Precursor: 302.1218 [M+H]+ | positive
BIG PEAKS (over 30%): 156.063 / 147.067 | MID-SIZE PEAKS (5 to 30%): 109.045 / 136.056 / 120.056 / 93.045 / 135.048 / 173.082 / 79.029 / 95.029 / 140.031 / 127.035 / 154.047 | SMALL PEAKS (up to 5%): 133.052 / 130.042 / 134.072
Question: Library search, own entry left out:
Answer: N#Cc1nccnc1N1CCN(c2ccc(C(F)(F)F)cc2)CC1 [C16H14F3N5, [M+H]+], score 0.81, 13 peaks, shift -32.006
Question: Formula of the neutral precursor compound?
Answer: C15H13F2N5
Question: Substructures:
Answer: aniline nitrogen, nitrile, benzene ring, piperazine, aryl fluoride
Question: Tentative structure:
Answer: N#Cc1nccnc1N1CCN(c2cc(F)ccc2F)CC1
Question: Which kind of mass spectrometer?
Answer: Bruker timsTOF Pro 2
Question: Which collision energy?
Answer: 40 eV
Question: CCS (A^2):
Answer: 167.2
